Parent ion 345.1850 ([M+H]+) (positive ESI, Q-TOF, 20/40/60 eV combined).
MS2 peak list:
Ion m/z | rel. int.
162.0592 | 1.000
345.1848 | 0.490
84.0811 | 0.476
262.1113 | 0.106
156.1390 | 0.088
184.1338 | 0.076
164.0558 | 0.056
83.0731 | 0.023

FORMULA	C16H28N2O4S
SMILES	C1(C(=O)N2CCC(C3CCOCC3)C2)CCCCN1S(C)(=O)=O
